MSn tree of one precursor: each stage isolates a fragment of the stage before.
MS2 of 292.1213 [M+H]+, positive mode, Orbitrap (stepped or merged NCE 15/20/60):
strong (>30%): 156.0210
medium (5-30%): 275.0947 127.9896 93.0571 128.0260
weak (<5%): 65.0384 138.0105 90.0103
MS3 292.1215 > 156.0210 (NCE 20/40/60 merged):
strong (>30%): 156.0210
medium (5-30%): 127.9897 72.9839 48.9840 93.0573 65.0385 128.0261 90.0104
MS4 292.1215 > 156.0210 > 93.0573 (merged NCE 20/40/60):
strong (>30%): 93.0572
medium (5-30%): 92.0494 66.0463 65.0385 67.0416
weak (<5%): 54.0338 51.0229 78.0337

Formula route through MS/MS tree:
C15H19ClN3O+ -(C8H12N2)-> C7H7ClNO+ -(CClO)-> C6H7N+
- Which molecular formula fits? C15H18ClN3O
- SMILES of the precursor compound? c1(C(=O)NCC(N)c2ccccc2)cc(Cl)cn1CC
